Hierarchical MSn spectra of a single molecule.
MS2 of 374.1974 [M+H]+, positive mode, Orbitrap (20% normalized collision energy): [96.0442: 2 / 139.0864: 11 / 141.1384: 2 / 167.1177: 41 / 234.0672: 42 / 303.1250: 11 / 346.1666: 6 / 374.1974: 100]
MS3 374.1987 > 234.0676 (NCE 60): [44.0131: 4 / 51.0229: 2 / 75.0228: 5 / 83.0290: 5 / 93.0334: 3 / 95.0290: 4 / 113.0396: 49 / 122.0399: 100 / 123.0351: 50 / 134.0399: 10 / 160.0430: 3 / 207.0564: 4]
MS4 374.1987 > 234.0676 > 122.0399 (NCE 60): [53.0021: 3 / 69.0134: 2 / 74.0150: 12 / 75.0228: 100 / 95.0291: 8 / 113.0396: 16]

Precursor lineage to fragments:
C19H25FN5O2+ -(C8H16N2)-> C11H9FN3O2+ -(C4H4N2O2)-> C7H5FN+
Chemical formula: C19H24FN5O2
Q: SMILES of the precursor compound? NC(=O)C1CC(C(=O)N2CCC(N3CCCC3)C2)=NN1c1ccc(F)cc1
